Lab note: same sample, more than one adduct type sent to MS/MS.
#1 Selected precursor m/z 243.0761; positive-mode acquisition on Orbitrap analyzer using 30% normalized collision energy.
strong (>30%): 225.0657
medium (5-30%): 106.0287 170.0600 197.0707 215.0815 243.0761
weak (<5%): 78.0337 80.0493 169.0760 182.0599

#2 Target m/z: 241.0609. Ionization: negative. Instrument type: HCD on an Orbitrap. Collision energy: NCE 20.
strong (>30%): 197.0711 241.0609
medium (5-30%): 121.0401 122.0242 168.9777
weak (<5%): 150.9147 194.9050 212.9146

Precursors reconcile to 242.0688 from 243.0761 as [M+H]+; 242.0682 from 241.0609 as [M-H]-.
- Neutral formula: C13H10N2O3
- Which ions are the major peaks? from the [M-H]- precursor, 197.0711 C12H9N2O-; 121.0401 C6H5N2O-
- Proposed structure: O=C(O)c1cccc(NC(=O)c2cccnc2)c1
